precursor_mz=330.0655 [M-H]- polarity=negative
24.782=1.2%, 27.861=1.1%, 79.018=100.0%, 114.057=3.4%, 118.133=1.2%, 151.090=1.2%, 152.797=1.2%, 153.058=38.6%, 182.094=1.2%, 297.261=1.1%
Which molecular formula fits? C13H17NO7S
Canonical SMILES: COC(=O)c1c(C)oc(C)c1S(=O)(=O)N1CCCC1C(=O)O
Which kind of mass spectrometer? Bruker timsTOF Pro 2
Which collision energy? 60 eV
CCS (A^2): 177.3
